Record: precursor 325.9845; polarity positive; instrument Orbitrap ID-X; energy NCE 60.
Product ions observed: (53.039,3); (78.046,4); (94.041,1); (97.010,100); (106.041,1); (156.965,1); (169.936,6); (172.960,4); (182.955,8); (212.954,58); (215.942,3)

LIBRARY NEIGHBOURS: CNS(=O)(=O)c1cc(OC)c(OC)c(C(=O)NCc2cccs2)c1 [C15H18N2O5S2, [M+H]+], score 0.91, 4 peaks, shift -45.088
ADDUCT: [M+H]+
NEUTRAL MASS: 324.9772
FORMULA: C13H12BrNO2S
GROUPS: amide; methoxy; benzene ring; thiophene; aryl bromide
SMILES: COc1ccc(Br)cc1C(=O)NCc1cccs1
